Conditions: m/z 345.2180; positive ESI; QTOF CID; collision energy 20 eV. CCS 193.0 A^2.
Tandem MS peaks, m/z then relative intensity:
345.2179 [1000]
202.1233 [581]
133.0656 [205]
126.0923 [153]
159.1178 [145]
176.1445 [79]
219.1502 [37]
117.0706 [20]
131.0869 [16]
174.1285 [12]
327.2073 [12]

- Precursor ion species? [M+H]+
- Anyone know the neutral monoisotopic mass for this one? 344.2100
- Precursor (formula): C20H29N2O3+
- Key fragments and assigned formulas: 202.1233 C13H16NO+; 159.1178 C12H15+; 126.0923 C7H12NO+
- Provide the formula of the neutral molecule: C20H28N2O3
- Structure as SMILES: CCc1ccc(C2CCN(C(=O)NC3CCC(C(=O)O)CC3)C2)cc1
- State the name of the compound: 4-{[3-(4-ethylphenyl)pyrrolidine-1-carbonyl]amino}cyclohexane-1-carboxylic acid
